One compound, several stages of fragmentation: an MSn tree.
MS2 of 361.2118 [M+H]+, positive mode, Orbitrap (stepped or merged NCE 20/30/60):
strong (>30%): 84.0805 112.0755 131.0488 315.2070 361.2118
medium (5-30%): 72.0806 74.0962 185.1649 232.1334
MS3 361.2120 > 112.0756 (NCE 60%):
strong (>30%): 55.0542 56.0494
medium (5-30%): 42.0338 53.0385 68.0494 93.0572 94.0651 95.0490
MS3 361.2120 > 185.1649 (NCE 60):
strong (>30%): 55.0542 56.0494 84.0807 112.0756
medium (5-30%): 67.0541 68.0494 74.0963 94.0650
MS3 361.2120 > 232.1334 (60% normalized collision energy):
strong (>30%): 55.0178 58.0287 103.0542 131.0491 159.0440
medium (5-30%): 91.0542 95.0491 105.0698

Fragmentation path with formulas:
C20H29N2O4+ -(C14H19NO3)-> C6H10NO+
C20H29N2O4+ -(C10H8O3)-> C10H21N2O+
C20H29N2O4+ -(C6H11NO2)-> C14H18NO2+
{"formula": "C20H28N2O4", "smiles": "CC(C)N(C)C(=O)C1CCN(C(=O)CCc2ccc(C(=O)O)cc2)CC1"}
